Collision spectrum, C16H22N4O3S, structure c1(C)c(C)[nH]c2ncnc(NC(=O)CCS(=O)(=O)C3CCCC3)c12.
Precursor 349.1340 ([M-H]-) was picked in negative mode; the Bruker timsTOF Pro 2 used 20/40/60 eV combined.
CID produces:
119.0612 4
133.0331 24 C5H9O2S-
134.0727 13 C7H8N3-
144.0569 14 C8H6N3-
161.0837 55 C8H9N4-
187.0625 4 C9H7N4O-
215.0943 100 C11H11N4O-
349.1346 95 C16H21N4O3S-
CCS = 180.5
